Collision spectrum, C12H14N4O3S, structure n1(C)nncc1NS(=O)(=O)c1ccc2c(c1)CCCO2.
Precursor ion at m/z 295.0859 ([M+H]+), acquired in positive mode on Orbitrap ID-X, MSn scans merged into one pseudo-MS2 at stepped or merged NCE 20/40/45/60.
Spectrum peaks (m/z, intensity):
pk 295.086 100 "C12H15N4O3S+"
pk 197.027 3 "C9H9O3S+"
pk 181.032 8 "C9H9O2S+"
pk 161.071 5
pk 161.013 9 "C3H5N4O2S+"
pk 149.060 3
pk 105.070 4 "C8H9+"
pk 98.059 72 "C3H6N4+"
pk 97.051 48 "C3H5N4+"
pk 70.040 7 "C2H4N3+"
pk 56.037 4
pk 55.029 11
pk 43.029 13
